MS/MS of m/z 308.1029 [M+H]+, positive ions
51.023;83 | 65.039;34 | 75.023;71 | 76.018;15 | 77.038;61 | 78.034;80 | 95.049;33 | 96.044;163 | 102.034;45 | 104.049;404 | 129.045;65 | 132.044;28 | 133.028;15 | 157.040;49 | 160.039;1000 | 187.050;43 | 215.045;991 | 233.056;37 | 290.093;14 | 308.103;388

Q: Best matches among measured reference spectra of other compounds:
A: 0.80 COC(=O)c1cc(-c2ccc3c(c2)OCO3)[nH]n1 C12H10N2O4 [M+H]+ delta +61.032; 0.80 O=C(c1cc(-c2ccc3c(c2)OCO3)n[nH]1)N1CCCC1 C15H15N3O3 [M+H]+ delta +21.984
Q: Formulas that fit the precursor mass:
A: C17H13N3O3 (-0.2 ppm), C12H14ClN7O (+2.6 ppm), C12H16F3N3OS (-3.2 ppm), C11H19Cl2N5O (-3.4 ppm), C12H22ClN3S2 (+4.1 ppm); 22 CHNOPSFCl formulas within 5 ppm
Q: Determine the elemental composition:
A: C17H13N3O3
Q: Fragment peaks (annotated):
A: 215.045 C11H7N2O3+; 129.045 C8H5N2+; 104.049 C7H6N+; 77.038 C6H5+; 75.023 C6H3+
Q: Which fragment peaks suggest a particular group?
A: 77.038 = phenyl
Q: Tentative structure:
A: Nc1nc2cc3c(cc2cc1C(=O)Nc1ccccc1)OCO3
Q: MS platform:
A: Orbitrap ID-X, MSn scans merged into one pseudo-MS2
Q: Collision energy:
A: merged NCE 20/30/40/60
